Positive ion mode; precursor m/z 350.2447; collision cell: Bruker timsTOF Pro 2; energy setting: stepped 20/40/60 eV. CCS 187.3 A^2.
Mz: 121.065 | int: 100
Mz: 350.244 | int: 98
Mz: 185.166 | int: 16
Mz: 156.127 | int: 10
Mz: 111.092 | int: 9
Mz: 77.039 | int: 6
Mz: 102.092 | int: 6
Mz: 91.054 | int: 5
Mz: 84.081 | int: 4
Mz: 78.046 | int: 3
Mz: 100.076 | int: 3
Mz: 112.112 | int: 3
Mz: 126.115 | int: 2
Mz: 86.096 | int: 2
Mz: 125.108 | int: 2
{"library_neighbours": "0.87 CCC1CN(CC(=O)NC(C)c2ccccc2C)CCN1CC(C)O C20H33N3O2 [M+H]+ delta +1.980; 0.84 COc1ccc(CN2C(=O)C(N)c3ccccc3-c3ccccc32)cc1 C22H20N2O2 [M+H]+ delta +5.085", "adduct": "[M+H]+", "candidate_formulas": "C19H31N3O3 (+2.5 ppm), C17H28FN7 (-4.6 ppm), C16H35N3O3S (-7.1 ppm), C24H31NO (-9.0 ppm); 17 CHNOPSFCl formulas within 10 ppm", "formula": "C19H31N3O3", "groups": "amide, alcohol, methoxy, tertiary amine, benzene ring, piperazine", "smiles": "CCC1CN(CC(=O)NCc2ccc(OC)cc2)CCN1CC(C)O", "name": "2-[3-ethyl-4-(2-hydroxypropyl)piperazin-1-yl]-N-[(4-methoxyphenyl)methyl]acetamide"}
